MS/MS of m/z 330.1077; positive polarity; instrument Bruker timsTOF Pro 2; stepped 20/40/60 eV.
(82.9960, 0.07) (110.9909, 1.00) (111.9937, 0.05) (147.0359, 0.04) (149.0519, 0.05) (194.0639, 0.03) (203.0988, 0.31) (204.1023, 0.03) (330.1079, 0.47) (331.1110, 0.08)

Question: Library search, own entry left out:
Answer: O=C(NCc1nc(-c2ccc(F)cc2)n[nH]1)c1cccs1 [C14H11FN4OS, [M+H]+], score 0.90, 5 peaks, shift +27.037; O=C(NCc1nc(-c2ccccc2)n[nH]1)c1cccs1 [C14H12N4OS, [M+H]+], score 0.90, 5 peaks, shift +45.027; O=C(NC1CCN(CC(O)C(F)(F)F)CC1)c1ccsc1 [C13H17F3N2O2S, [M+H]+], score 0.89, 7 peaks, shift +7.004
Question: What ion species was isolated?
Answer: [M+H]+
Question: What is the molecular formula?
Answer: C17H16FN3OS
Question: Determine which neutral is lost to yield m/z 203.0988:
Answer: C5H5NOS
Question: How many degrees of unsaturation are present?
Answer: 11
Question: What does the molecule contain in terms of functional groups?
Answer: amide, aniline nitrogen, nitrile, benzene ring, piperidine, thiophene, aryl fluoride
Question: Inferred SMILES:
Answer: N#Cc1ccc(N2CCC(NC(=O)c3ccsc3)CC2)c(F)c1
Question: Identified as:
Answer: N-[1-(4-cyano-2-fluorophenyl)piperidin-4-yl]thiophene-3-carboxamide
